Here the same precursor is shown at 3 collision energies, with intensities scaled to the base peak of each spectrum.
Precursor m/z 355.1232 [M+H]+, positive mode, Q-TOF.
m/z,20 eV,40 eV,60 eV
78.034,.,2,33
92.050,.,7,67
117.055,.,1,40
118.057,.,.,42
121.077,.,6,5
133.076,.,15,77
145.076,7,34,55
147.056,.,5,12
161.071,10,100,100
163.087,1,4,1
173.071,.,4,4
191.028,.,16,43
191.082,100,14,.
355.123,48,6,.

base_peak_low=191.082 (C10H11N2O2+); base_peak_high=161.071 (C9H9N2O+)
Question: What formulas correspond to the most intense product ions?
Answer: 191.082 C10H11N2O2+; 191.028 C9H7N2OS+; 161.071 C9H9N2O+; 147.056 C8H7N2O+; 145.076 C9H9N2+; 133.076 C8H9N2+; 78.034 C5H4N+
Question: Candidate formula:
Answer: C18H18N4O2S
Question: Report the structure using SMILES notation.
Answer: Cc1nc2ccc(NC(=O)c3cccnc3N3CCOCC3)cc2s1
